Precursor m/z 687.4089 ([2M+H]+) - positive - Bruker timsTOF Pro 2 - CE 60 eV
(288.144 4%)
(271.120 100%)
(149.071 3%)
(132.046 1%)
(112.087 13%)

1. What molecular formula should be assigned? C18H25N5O2
2. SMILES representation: Cc1cc(NC(=O)CNc2ccc(C(=O)NC(C)(C)C)cc2)n(C)n1
